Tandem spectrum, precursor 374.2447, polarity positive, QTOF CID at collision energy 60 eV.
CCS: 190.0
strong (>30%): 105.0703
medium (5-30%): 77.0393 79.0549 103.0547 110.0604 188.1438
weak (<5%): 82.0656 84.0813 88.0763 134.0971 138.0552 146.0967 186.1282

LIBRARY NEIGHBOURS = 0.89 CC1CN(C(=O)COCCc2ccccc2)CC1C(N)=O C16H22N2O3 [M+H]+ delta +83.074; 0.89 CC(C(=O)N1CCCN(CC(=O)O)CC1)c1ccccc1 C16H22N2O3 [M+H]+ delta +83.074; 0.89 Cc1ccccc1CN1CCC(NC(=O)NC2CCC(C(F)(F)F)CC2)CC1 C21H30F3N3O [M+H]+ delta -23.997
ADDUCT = [M+H]+
FORMULA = C21H31N3O3
SMILES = COCCN1CC(C(=O)NC2CCN(CCc3ccccc3)CC2)CC1=O
